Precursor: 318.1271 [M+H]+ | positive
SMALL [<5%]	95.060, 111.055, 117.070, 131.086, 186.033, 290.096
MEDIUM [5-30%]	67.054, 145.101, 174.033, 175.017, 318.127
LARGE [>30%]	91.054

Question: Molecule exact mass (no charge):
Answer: 317.1198
Question: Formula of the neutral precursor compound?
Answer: C16H19N3O2S
Question: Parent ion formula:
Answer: C16H20N3O2S+
Question: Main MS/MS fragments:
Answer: 174.033 C5H8N3O2S+, 145.101 C11H13+, 131.086 C10H11+, 91.054 C7H7+, 67.054 C5H7+
Question: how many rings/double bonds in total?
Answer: 9
Question: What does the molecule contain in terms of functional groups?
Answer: sulfonamide; benzene ring; pyridine
Question: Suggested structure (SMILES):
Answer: NS(=O)(=O)c1cccnc1NCC1(c2ccccc2)CCC1
Question: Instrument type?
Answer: Orbitrap ID-X
Question: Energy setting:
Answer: 30% (normalized)
